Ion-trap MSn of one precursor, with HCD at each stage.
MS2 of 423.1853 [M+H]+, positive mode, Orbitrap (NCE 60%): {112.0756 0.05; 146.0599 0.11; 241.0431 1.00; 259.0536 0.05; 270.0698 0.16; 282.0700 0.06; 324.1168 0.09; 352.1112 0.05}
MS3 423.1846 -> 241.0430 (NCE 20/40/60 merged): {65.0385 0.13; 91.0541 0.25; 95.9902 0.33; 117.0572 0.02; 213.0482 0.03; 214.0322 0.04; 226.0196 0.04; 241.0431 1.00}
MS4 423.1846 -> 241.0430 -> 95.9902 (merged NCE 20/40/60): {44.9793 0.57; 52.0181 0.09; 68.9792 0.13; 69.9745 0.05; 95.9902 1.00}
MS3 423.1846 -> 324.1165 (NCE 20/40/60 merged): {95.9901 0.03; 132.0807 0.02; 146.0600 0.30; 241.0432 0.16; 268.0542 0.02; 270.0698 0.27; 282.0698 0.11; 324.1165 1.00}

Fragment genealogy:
C23H27N4O2S+ -(C10H18N2O)-> C13H9N2OS+
C23H27N4O2S+ -(C5H9NO)-> C18H18N3OS+
Formula: C23H26N4O2S
Smiles: Cc1ccc(-n2c(N3CCC(C(=O)NCC4CC4)CC3)nc3ccsc3c2=O)cc1
Name: N-(CYCLOPROPYLMETHYL)-1-[3-(4-METHYLPHENYL)-4-OXO-3H,4H-THIENO[3,2-D]PYRIMIDIN-2-YL]PIPERIDINE-4-CARBOXAMIDE
